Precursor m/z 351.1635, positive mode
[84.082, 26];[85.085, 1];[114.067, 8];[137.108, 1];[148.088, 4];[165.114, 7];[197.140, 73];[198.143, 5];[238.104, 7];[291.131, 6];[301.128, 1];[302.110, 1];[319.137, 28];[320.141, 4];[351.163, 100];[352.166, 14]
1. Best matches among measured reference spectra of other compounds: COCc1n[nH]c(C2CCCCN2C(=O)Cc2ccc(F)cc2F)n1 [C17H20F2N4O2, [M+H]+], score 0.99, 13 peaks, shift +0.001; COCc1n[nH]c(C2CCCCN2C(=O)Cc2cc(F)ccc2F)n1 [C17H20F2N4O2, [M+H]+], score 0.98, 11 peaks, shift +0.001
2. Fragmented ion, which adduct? [M+H]+
3. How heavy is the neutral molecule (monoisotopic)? 350.1554
4. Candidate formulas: C18H24FN2O2P (+0.8 ppm), C17H20F2N4O2 (+2.3 ppm), C19H26O4S (+3.0 ppm), C12H21ClF2N8 (+4.7 ppm); 60 CHNOPSFCl formulas within 10 ppm
5. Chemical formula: C17H20F2N4O2
6. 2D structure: C1CCC(c2nc(COC)n[nH]2)N(C(=O)Cc2cccc(F)c2F)C1
7. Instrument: Bruker timsTOF Pro 2
8. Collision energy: 20 eV
9. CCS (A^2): 176.7
